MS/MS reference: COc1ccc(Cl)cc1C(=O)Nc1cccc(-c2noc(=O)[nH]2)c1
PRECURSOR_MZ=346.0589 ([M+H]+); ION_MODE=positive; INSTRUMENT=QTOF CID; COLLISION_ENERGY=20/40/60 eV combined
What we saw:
m/z 169.006 100 "C8H6ClO2+" | 125.987 22 | 111.000 19 "C6H4Cl+" | 346.059 13 "C16H13ClN3O4+" | 91.054 7 "C7H7+" | 153.982 6
